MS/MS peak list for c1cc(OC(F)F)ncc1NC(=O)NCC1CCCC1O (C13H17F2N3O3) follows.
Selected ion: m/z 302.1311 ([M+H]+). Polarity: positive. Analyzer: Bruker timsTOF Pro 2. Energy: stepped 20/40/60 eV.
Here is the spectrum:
**m [5–30 %]** 81.0706 [C6H9+]	91.0298	93.0453	98.0972 [C6H12N+]	116.1077 [C6H14NO+]	136.0511	137.0352	139.0309	148.0510 [C7H6N3O+]	161.0527 [C6H7F2N2O+]	167.0258	216.1140	234.1247
**s [> 30 %]** 119.0247	187.0320 [C7H5F2N2O2+]	284.1215 [C13H16F2N3O2+]	302.1316 [C13H18F2N3O3+]
CCS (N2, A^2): 170.2
